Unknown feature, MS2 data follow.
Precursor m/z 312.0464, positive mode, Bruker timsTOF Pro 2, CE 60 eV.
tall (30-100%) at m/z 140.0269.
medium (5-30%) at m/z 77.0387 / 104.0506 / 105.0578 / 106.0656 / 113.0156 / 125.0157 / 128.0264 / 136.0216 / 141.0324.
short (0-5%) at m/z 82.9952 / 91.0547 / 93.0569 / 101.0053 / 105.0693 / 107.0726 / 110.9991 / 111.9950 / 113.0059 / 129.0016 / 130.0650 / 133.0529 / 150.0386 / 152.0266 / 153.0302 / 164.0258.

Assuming [M+H]+, subtracting the adduct gives 312.0464 - 1.0073 = 311.0391 Da for the neutral.
With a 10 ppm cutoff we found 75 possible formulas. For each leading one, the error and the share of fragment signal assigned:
C8H9F3N5O3P -1.2 ppm, 100%
C11H8F2N5O2P +2.4 ppm, 100%
C14H14ClNO3S +2.7 ppm, 100%
C10H7F2N7OS -3.1 ppm, 100%
C13H14NO4PS +3.2 ppm, 100%
In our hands C14H14ClNO3S and C8H9F3N5O3P covered the product ions equally; we went with C14H14ClNO3S (+2.7 ppm, RDBE 8).
The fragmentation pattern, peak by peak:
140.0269 C7H7ClN+, loss of C7H8O3S
125.0157 C7H6Cl+, loss of C7H9NO3S; chlorobenzyl
113.0156 C6H6Cl+, loss of C8H9NO3S
106.0656 C7H8N+, loss of C7H7ClO3S
105.0578 C7H7N+, loss of C7H8ClO3S
104.0506 C7H6N+, loss of C7H9ClO3S
77.0387 C6H5+, loss of C8H10ClNO3S; phenyl
Substructures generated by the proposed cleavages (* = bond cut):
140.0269 *Nc1ccc(Cl)cc1C
125.0157 *c1ccc(Cl)cc1C
113.0156 *c1ccc(Cl)cc1*
106.0656 *Nc1ccc(*)cc1C
Compound: N-(4-chloro-2-methylphenyl)-2-[(2-methylfuran-3-yl)sulfinyl]acetamide. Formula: C14H14ClNO3S. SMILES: Cc1cc(Cl)ccc1NC(=O)CS(=O)c1ccoc1C.
